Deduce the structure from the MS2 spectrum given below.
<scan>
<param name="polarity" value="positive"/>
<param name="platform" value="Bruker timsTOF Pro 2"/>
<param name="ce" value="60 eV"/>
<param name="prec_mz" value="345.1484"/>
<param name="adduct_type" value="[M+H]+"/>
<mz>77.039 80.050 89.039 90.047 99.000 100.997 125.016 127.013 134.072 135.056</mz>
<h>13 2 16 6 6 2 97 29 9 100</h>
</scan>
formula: C18H21ClN4O
name: 1-[(2-chlorophenyl)methyl]-4-{1H,4H,5H,6H-cyclopenta[c]pyrazole-3-carbonyl}piperazine
smiles: O=C(c1n[nH]c2c1CCC2)N1CCN(Cc2ccccc2Cl)CC1
